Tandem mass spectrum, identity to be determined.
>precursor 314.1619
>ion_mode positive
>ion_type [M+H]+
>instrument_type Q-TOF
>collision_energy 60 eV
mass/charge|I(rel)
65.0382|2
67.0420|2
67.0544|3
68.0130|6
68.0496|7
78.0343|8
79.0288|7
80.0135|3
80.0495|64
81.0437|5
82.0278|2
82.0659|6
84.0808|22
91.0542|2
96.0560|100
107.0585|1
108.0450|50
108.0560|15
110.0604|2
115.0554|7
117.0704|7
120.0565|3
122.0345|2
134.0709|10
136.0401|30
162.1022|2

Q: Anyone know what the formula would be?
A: C16H19N5O2
Q: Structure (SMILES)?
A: O=C(c1cc(C2CC2)no1)N1CCC(Nc2cccnn2)CC1
